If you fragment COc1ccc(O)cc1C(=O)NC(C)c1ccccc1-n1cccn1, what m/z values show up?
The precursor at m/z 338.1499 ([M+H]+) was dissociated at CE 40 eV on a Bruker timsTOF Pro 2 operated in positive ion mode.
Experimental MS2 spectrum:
{93.034, 2} (C6H5O+)
{93.045, 5}
{103.055, 8} (C8H7+)
{108.021, 3}
{130.065, 4} (C9H8N+)
{131.073, 3} (C9H9N+)
{136.016, 2}
{144.081, 14}
{151.040, 37} (C8H7O3+)
{154.066, 3} (C11H8N+)
{156.069, 22} (C10H8N2+)
{171.092, 100} (C11H11N2+)
CCS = 180.4
